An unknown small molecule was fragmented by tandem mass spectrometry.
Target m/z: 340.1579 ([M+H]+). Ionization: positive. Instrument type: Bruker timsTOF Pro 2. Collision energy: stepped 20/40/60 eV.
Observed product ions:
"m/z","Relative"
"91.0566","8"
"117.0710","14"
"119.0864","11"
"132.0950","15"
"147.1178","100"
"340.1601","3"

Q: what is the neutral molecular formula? C17H25NO4S. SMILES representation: CC(C)(C)c1ccc(COC(=O)CN2CCS(=O)(=O)CC2)cc1.
